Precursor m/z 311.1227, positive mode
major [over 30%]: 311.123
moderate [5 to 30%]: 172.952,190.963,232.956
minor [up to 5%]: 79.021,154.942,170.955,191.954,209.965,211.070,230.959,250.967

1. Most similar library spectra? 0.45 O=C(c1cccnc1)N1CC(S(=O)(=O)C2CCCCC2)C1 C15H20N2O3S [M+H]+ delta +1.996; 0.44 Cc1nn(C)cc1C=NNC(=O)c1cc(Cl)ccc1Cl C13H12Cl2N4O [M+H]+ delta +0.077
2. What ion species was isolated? [M+Na]+
3. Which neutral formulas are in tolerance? C13H16N6O2 (0.0 ppm), C9H21FN2O7 (+0.7 ppm), C15H19F3O2 (-0.8 ppm), C13H24N2OS2 (+1.6 ppm), C12H20N2O6 (+4.7 ppm); 14 CHNOPSFCl formulas within 5 ppm
4. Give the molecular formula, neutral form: C13H16N6O2
5. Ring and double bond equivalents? 9
6. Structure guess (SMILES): CC(OCC1CC1)C(=O)Nc1ncnn1-c1ncccn1
7. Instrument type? Orbitrap ID-X
8. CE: NCE 20
